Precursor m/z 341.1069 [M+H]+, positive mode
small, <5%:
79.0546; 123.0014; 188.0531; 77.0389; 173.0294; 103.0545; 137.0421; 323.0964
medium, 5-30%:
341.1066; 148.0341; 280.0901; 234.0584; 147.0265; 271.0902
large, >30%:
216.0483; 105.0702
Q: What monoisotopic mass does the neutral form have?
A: 340.0994
Q: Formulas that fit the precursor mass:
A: C17H16N4O2S (+0.7 ppm), C13H21FO7S (+1.2 ppm), C11H16ClF3N6O (-8.8 ppm); 89 CHNOPSFCl formulas within 10 ppm
Q: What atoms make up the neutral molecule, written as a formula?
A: C17H16N4O2S
Q: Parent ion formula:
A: C17H17N4O2S+
Q: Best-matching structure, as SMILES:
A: c1(C2(NC(=O)c3csc(Cc4ccc(C)cc4)n3)CC2)ncon1
Q: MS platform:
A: Bruker timsTOF Pro 2
Q: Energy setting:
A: stepped 20/40/60 eV
Q: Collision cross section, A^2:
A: 182.8
